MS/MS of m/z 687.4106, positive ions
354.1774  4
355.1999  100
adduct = [2M+Na]+
formula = C19H28N2O3
fragments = 355.1999 C19H28N2NaO3+
instrument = Bruker timsTOF Pro 2
collision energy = 20 eV
ccs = 258.7
